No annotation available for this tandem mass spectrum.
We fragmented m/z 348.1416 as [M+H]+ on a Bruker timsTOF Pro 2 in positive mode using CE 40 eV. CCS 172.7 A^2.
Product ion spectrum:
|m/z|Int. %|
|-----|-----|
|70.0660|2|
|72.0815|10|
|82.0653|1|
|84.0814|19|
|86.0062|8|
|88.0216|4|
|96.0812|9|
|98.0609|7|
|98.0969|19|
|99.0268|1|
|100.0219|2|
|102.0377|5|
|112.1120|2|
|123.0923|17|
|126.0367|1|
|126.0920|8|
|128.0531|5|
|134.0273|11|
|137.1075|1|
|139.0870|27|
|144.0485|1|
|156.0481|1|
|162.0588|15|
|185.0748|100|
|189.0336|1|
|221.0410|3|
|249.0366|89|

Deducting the [M+H]+ adduct from the precursor gives 348.1416 - 1.0073 = 347.1343 Da.
Candidate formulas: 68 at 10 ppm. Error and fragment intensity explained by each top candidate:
C14H25N3O3S2 +1.7 ppm, 100%
C10H21F3N5O3P +2.6 ppm, 96%
C9H17F4N7O3 +4.1 ppm, 97%
C15H18FN7S +4.3 ppm, 95%
C13H20F2N5O2P +5.9 ppm, 97%
Assigning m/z 102.0377 as C4H8NS+ works for C14H25N3O3S2; the same peak has no subformula in C9H17F4N7O3.
The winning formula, C14H25N3O3S2, shows a +1.7 ppm deviation and RDBE 4.
Fragment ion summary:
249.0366 C8H13N2O3S2+, loss of C6H13N
185.0748 C8H13N2OS+, loss of C6H13NO2S
139.0870 C7H11N2O+, loss of C7H15NO2S2
98.0969 C6H12N+, loss of C8H14N2O3S2
84.0814 C5H10N+, loss of C9H16N2O3S2; tetrahydropyridinium (piperidine type)
Rough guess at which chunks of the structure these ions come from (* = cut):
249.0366 *S(=O)(=O)N1CSCC1C(=O)N1CCCC1
185.0748 *N1CSCC1C(=O)N1CCCC1
98.0969 *N1CCCC(C)C1
84.0814 *C1CCCN(*)C1
The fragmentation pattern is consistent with CC1CCCN(S(=O)(=O)N2CSCC2C(=O)N2CCCC2)C1, formula C14H25N3O3S2.
